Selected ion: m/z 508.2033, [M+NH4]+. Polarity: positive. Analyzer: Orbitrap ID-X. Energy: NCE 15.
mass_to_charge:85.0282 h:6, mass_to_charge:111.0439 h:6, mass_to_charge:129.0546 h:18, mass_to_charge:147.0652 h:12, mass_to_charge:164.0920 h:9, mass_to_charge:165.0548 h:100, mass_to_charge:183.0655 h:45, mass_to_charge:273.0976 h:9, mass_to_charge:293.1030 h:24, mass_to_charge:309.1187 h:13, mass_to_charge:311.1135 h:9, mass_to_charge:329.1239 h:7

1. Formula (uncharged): C21H30O13
2. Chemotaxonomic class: Terpene glycosides
3. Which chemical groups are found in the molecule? ketone; alcohol; glycoside
4. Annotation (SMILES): CC1=CC(=O)C2(OC3OC(C)C(O)C(O)C3O)C=COC(OC3OC(CO)C(O)C(O)C3O)C12
5. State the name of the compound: Teucardoside
